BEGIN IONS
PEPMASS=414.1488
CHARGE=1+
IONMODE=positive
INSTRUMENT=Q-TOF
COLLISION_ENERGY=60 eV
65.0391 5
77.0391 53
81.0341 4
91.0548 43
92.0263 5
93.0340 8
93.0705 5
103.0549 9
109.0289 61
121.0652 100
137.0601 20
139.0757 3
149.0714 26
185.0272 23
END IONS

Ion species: [M+H]+. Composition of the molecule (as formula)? C21H23N3O4S. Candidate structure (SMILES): c1cccc(-c2noc(C3CCCCN3S(=O)(=O)c3ccc(OCC)cc3)n2)c1. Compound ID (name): 1-(4-ethoxybenzenesulfonyl)-2-(3-phenyl-1,2,4-oxadiazol-5-yl)piperidine.
